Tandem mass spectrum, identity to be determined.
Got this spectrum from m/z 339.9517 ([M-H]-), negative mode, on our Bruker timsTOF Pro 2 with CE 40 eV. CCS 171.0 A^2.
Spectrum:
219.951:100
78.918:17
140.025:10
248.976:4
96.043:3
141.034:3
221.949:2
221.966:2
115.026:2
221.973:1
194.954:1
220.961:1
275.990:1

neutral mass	340.9582
precursor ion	C10H7BrN5O2S-
fragments	78.918 Br-
diagnostic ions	78.918 = bromide
formula	C10H8BrN5O2S
groups	aniline nitrogen, nitrile, sulfonamide, benzene ring, aryl bromide
smiles	Cn1ncnc1NS(=O)(=O)c1cccc(Br)c1C#N
name	3-bromo-2-cyano-N-(1-methyl-1H-1,2,4-triazol-5-yl)benzene-1-sulfonamide
